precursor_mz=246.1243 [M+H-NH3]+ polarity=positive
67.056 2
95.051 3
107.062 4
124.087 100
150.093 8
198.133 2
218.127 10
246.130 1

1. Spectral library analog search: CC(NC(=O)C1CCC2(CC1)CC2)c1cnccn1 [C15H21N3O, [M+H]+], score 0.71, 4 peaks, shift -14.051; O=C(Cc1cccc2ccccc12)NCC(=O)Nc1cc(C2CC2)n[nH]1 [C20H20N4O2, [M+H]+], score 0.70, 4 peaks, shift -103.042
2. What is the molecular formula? C13H18N4O2
3. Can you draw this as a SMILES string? CC(Cn1cccn1)(NC(=O)C1CC=CC1)C(N)=O
4. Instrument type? Bruker timsTOF Pro 2
5. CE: 20 eV
